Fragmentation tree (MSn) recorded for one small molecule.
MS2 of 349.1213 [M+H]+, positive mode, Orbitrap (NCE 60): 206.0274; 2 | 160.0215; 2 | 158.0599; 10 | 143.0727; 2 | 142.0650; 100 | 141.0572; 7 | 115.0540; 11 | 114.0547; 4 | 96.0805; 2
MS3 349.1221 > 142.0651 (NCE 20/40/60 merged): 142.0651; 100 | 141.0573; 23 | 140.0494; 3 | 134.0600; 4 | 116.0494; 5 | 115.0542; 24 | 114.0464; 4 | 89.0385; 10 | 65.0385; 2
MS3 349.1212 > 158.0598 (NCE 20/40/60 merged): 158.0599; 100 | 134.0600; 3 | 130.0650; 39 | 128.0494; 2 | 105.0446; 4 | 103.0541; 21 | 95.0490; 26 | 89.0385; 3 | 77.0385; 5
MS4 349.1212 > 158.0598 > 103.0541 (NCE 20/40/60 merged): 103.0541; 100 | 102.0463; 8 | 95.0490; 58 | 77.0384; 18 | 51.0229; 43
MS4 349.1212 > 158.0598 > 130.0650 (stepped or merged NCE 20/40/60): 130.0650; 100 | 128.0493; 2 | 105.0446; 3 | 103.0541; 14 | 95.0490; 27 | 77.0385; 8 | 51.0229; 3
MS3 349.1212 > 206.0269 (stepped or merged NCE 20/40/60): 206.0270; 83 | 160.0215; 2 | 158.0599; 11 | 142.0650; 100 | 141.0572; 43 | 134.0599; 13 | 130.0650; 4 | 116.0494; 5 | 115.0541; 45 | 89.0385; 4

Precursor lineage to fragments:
C17H21N2O4S+ -(C7H13NO4S)-> C10H8N+
C17H21N2O4S+ -(C7H13NO2)-> C10H8NO2S+
Formula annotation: C17H20N2O4S
Molecular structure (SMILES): CCC1C(C(=O)O)CCN1S(=O)(=O)c1c(C)ccc2cccnc12
